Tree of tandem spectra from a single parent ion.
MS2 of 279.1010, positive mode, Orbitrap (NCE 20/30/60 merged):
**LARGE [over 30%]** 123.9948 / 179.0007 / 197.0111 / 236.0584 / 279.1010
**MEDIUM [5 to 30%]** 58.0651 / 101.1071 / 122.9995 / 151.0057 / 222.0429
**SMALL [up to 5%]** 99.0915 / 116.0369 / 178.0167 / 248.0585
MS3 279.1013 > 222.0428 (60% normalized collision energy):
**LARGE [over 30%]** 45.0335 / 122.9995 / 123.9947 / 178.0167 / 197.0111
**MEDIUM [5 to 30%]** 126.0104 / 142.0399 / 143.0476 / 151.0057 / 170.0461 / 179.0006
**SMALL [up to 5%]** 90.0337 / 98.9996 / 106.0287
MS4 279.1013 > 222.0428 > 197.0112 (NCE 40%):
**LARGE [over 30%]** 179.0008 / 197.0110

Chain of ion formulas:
C13H16ClN4O+ -(C3H7N)-> C10H9ClN3O+
- Which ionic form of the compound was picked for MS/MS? [M+H]+
- So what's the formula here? C13H15ClN4O
- Structural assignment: CN1CCN(C(=O)c2n[nH]c3ccc(Cl)cc23)CC1
